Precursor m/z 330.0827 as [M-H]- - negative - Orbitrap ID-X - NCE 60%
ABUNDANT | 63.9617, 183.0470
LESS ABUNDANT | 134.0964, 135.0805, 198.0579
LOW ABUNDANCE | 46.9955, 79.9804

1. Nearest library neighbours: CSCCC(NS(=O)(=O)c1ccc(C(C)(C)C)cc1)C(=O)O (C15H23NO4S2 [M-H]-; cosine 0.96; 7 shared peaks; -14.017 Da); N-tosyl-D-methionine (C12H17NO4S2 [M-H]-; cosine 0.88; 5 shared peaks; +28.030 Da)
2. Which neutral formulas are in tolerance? C11H17ClF3N3O3 (-3.3 ppm), C11H23Cl2N3O2S (+3.5 ppm), C14H21NO4S2 (-3.7 ppm); 32 CHNOPSFCl formulas within 5 ppm
3. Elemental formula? C14H21NO4S2
4. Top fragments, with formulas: 198.0579 C9H12NO2S-; 183.0470 C9H11O2S-; 63.9617 O2S-
5. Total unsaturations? 5
6. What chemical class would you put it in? Amino acids, peptides, and analogues
7. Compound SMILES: C(CCSC)(NS(=O)(=O)c1ccc(C(C)C)cc1)C(=O)O
